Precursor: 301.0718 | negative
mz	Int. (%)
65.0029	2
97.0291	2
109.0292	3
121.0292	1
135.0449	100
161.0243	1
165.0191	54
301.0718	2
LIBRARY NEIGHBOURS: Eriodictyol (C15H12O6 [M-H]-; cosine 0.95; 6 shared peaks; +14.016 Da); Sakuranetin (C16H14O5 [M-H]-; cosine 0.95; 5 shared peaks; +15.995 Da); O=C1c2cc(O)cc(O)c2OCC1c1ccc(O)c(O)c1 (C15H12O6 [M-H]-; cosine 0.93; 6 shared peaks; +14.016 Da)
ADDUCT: [M-H]-
FORMULA: C16H14O6
FRAGMENTS: 165.0191 C8H5O4-; 135.0449 C8H7O2-; 109.0292 C6H5O2-
CLASS: Flavonoids / O-methylated flavonoids
NP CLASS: Shikimates and Phenylpropanoids / Flavonoids / Flavanones
SMILES: COc1cc(O)c2c(c1)OC(c1cc(O)cc(O)c1)CC2=O
NAME: Blumeatin
INSTRUMENT: Orbitrap ID-X
COLLISION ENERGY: NCE 30%
